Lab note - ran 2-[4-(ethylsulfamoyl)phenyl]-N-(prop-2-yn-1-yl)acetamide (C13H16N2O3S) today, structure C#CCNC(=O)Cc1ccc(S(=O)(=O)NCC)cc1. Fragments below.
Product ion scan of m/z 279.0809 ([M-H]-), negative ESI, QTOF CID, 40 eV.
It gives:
#ProductMz	Abund	ion
63.9628	233	O2S-
64.9707	204	HO2S-
90.0481	279	C7H6-
106.0433	133
107.0047	156	C2H5NO2S-
108.0119	148	C2H6NO2S-
117.0345	62	C8H5O-
127.0555	150
133.0854	21
135.9978	24	C7H4OS-
138.0136	25	C7H6OS-
143.0496	24
154.0101	1000	C7H6O2S-
191.0165	42
198.0584	79	C9H12NO2S-
CCS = 169.3
